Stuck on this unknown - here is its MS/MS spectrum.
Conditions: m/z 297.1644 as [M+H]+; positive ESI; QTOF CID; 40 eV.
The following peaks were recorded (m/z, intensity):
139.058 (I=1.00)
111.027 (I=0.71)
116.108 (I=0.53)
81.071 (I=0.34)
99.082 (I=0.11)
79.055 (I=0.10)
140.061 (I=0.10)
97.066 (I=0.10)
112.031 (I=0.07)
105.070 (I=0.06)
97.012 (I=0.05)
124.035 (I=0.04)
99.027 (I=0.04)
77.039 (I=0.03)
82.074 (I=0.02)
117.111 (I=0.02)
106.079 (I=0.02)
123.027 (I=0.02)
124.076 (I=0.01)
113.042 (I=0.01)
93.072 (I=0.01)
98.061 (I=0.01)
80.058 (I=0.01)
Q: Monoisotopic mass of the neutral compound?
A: 296.1558
Q: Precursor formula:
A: C15H25N2O2S+
Q: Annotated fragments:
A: 139.058 C8H11S+, 116.108 C6H14NO+, 111.027 C6H7S+, 99.082 C6H11O+, 81.071 C6H9+
Q: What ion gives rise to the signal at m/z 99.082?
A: C6H11O+
Q: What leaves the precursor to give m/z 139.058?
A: C7H14N2O2
Q: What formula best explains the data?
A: C15H24N2O2S
Q: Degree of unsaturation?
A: 5
Q: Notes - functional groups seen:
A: urea; thiophene
Q: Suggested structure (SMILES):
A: Cc1ccc(CC(C)NC(=O)NCCC2CCCO2)s1
